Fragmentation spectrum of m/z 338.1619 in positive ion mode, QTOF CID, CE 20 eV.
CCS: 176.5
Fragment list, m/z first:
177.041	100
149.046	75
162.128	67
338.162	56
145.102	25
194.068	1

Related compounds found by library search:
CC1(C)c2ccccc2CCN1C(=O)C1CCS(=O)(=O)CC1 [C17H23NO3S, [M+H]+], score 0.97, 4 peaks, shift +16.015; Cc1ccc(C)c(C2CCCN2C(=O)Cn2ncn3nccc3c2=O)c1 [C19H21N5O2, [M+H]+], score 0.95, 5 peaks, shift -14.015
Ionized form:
[M+H]+
Anyone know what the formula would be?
C18H19N5O2
Ion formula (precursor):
C18H20N5O2+
Which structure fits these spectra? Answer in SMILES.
Cc1ccccc1C1CCCN1C(=O)Cn1ncn2nccc2c1=O
